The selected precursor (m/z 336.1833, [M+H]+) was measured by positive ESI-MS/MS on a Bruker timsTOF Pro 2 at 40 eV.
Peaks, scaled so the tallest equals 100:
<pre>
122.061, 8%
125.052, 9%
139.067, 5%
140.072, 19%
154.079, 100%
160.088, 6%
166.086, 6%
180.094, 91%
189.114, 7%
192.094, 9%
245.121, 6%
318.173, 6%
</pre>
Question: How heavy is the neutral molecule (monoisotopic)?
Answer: 335.1758
Question: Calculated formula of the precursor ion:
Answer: C16H23FN5O2+
Question: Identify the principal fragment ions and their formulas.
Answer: 318.173 C16H21FN5O+, 245.121 C13H14FN4+, 192.094 C10H11FN3+, 180.094 C9H11FN3+, 166.086 C9H12NO2+, 154.079 C7H9FN3+, 140.072 C7H10NO2+, 125.052 C6H6FN2+
Question: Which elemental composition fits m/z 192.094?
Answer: C10H11FN3+
Question: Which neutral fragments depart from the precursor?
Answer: H2O (water) to 318.173
Question: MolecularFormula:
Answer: C16H22FN5O2
Question: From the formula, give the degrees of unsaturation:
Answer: 8
Question: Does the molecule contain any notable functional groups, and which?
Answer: amide; lactam; aniline nitrogen; pyrimidine; aryl fluoride
Question: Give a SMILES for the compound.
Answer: Cc1nc(C)c(F)c(N2CC(N3CC(C(=O)N(C)C)CC3=O)C2)n1
